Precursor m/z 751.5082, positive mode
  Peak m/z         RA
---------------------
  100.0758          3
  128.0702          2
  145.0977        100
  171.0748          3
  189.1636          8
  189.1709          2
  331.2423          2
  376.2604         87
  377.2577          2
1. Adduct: [2M+H]+
2. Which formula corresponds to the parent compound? C21H33N3O3
3. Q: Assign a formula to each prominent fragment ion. 376.2604 C21H34N3O3+, 189.1636 C14H21+, 145.0977 C6H13N2O2+
4. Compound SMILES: Cc1cc(C(C)(C)C)cc(C)c1CCNC(=O)N1CCC(O)(C(N)=O)CC1
5. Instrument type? Bruker timsTOF Pro 2
6. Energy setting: 40 eV
7. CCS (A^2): 278.4
